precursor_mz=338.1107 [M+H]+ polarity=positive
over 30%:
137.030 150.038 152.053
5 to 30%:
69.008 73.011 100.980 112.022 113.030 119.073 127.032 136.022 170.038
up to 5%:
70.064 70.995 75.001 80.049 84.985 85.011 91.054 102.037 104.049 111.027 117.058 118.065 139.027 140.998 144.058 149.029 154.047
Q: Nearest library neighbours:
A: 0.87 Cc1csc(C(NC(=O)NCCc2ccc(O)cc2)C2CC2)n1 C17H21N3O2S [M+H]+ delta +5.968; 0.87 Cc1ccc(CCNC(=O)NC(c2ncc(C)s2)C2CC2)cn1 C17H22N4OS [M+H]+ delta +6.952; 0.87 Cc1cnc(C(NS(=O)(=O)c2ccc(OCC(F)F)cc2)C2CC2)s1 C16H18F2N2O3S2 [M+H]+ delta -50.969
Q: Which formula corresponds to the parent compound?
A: C14H19N5OS2
Q: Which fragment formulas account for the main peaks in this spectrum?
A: 152.053 C8H10NS+, 150.038 C8H8NS+, 137.030 C7H7NS+
Q: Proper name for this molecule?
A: 1-[cyclopropyl(5-methyl-1,3-thiazol-2-yl)methyl]-3-(5-propyl-1,3,4-thiadiazol-2-yl)urea
Q: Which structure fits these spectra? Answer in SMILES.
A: CCCc1nnc(NC(=O)NC(c2ncc(C)s2)C2CC2)s1
Q: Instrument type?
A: Bruker timsTOF Pro 2
Q: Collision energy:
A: 60 eV
Q: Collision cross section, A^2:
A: 182.0
